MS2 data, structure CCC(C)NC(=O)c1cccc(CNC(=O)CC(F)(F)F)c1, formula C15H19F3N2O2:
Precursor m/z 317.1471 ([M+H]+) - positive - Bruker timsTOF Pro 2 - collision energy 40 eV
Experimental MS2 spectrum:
1) m/z = 77.0391; i = 3
2) m/z = 79.0545; i = 5
3) m/z = 91.0548; i = 16
4) m/z = 106.0655; i = 23
5) m/z = 107.0498; i = 5
6) m/z = 116.0502; i = 5
7) m/z = 119.0497; i = 35
8) m/z = 122.0606; i = 2
9) m/z = 134.0606; i = 100
10) m/z = 152.0515; i = 23
11) m/z = 224.0529; i = 4
12) m/z = 244.0590; i = 68
CCS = 169.2
